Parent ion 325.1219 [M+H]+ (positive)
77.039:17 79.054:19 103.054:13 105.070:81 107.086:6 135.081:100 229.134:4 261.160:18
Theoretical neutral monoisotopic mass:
324.1144
Which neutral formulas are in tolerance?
C15H20N2O4S (+0.8 ppm), C14H22ClFO5 (+2.0 ppm), C13H22FO6P (+2.5 ppm), C14H23Cl2FN2O (-7.8 ppm); 60 CHNOPSFCl formulas within 10 ppm
Deduce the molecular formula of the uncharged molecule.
C15H20N2O4S
Precursor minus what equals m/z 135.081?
C6H10N2O3S
Diagnostic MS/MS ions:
77.039 = phenyl
Give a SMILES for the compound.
COc1ccc(C)cc1CS(=O)(=O)Cc1nnc(C(C)C)o1
Instrument:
Bruker timsTOF Pro 2
Which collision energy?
20/40/60 eV combined
Collision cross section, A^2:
169.8
